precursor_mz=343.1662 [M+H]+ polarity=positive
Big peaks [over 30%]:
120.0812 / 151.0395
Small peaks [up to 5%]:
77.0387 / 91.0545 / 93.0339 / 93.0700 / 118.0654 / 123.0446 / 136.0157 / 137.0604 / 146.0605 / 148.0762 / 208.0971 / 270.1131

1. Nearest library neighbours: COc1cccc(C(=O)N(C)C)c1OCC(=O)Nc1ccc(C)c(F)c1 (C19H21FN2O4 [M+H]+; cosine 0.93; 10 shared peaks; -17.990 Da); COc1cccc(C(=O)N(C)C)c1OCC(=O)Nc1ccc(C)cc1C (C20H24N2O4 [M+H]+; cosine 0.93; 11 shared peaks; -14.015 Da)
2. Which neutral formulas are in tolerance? C19H22N2O4 (+2.8 ppm), C14H28F2N2OS2 (-6.4 ppm), C14H20F2N6O2 (-7.8 ppm); 57 CHNOPSFCl formulas within 10 ppm
3. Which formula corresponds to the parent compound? C19H22N2O4
4. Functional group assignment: amide; methoxy; benzene ring
5. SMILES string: COc1cccc(C(=O)N(C)C)c1OCC(=O)Nc1ccc(C)cc1
6. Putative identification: 3-methoxy-N,N-dimethyl-2-{[(4-methylphenyl)carbamoyl]methoxy}benzamide
7. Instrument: Bruker timsTOF Pro 2
8. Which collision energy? 40 eV
9. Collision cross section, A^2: 184.8
